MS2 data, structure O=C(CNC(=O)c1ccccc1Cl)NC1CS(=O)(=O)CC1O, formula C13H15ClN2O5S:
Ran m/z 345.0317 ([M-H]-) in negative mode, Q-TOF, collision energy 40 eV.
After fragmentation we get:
s (>30%): 78.987, 93.997, 98.024, 150.011. m (5-30%): 63.963, 99.019, 110.025, 111.019, 125.035, 135.020, 153.030, 163.054, 194.001, 211.051, 247.028.
